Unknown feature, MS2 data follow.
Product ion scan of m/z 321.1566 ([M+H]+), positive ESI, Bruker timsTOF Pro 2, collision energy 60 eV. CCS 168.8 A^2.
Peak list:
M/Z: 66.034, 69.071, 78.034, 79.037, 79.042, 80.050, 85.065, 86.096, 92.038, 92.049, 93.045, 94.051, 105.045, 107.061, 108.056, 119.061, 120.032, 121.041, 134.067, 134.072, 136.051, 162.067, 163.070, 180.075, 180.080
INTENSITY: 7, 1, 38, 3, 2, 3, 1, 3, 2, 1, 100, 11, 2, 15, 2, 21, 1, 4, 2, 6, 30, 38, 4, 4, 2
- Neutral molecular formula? C15H20N4O4
- Translate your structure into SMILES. CCC(C)C(=O)NCC(=O)OCCn1nc2ccccn2c1=O
